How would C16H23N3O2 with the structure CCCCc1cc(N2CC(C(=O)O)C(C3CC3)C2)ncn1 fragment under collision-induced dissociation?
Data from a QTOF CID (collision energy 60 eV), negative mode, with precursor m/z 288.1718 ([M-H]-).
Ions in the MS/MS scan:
> 30 %: m/z 150.104 [C8H12N3-] 107.049 [C7H7O-]
5–30 %: m/z 123.092 [C7H11N2-] 106.040 [C5H4N3-]
